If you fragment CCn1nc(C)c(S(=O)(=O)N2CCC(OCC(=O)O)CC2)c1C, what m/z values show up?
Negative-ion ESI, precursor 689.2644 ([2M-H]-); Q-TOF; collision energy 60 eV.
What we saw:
* [75.0087,7%] C2H3O3-
* [187.0547,6%] C7H11N2O2S-
* [202.0658,27%] C7H12N3O2S-
* [270.1282,3%] C12H20N3O2S-
* [286.1228,12%] C12H20N3O3S-
* [300.1385,10%] C13H22N3O3S-
* [344.1284,100%] C14H22N3O5S-
